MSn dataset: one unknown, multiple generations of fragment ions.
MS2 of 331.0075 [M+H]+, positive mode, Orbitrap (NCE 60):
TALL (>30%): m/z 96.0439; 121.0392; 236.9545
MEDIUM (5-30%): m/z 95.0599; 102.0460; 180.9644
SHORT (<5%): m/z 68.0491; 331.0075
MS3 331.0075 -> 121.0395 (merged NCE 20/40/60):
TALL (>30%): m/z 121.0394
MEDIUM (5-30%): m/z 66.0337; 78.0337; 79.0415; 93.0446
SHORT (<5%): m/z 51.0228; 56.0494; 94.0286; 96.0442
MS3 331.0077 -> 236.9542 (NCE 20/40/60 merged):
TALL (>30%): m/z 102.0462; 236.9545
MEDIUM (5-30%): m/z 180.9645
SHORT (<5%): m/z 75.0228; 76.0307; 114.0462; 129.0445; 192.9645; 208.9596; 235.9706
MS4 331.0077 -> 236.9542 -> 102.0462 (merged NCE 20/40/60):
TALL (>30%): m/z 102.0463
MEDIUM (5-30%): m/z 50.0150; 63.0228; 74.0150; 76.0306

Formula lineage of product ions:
C15H12BrN2O2+ -(C9H7BrO)-> C6H5N2O+
C15H12BrN2O2+ -(C5H6N2)-> C10H6BrO2+ -(C2BrO2)-> C8H6+
Formula	C15H11BrN2O2
Smiles	c1ccncc1NC(=O)c1oc2ccc(Br)cc2c1C
